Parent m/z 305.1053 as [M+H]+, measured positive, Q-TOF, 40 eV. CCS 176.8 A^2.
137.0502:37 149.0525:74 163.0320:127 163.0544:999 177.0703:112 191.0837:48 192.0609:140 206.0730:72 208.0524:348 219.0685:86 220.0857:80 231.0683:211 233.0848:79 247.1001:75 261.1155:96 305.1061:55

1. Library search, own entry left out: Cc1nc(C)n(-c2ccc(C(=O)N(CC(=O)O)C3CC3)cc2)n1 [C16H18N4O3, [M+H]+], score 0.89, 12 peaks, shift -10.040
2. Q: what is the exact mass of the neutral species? 304.0972
3. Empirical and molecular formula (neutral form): C14H13FN4O3
4. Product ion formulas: 261.1155 C13H14FN4O+; 247.1001 C12H12FN4O+; 233.0848 C11H10FN4O+; 231.0683 C11H8FN4O+; 219.0685 C10H8FN4O+
5. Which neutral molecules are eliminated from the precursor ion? CO2 (carbon dioxide) to 261.1155
6. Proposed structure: O=C(O)CN(C(=O)c1ccc(-n2cncn2)c(F)c1)C1CC1
7. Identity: 2-{N-cyclopropyl-1-[3-fluoro-4-(1H-1,2,4-triazol-1-yl)phenyl]formamido}acetic acid
